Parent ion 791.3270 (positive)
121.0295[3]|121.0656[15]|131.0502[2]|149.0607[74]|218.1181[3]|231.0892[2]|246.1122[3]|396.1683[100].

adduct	[2M+H]+
formula	C20H21N5O4
fragments	218.1181 C13H16NO2+, 149.0607 C9H9O2+, 121.0656 C8H9O+, 121.0295 C7H5O2+
groups	amide; benzene ring; pyrrolidine
smiles	CCOc1ccccc1C(=O)N1CCCC1c1nc(-c2cc(C(N)=O)c[nH]2)no1
instrument	Bruker timsTOF Pro 2
collision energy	20/40/60 eV combined
ccs	270.7
